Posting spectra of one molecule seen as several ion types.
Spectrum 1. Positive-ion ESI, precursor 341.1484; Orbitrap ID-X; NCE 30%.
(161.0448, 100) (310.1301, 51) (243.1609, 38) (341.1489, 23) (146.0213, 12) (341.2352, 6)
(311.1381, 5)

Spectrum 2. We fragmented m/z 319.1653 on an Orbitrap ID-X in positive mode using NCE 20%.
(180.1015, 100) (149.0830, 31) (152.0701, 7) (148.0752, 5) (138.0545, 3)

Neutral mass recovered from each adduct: 318.1592 from 341.1484 as [M+Na]+; 318.1580 from 319.1653 as [M+H]+.
FORMULA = C17H22N2O4
FRAGMENTS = from the [M+Na]+ precursor, 311.1381 C16H20N2NaO3+; 310.1301 C16H19N2NaO3+; 161.0448 C7H8NNaO2+; 146.0213 C6H5NNaO2+
SMILES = COc1cc(N)ccc1OCCCOc1ccc(N)cc1OC
